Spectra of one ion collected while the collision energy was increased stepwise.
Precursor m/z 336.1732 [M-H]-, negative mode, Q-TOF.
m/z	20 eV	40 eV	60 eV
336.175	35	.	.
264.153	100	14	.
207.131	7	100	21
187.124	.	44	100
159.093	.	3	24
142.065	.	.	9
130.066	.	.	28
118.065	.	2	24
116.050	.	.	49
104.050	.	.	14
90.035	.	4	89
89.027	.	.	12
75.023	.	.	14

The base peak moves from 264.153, C14H19FN3O-, at the lowest energy to 187.124, C12H15N2-, at the highest.
1. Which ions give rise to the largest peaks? 264.153 C14H19FN3O-, 207.131 C12H16FN2-, 187.124 C12H15N2-, 130.066 C9H8N-, 118.065 C8H8N-, 116.050 C8H6N-, 104.050 C7H6N-, 90.035 C6H4N-
2. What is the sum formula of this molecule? C17H24FN3O3
3. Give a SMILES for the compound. CCN1CCN(c2ccc(C(=O)N(C)CCC(=O)O)cc2F)CC1
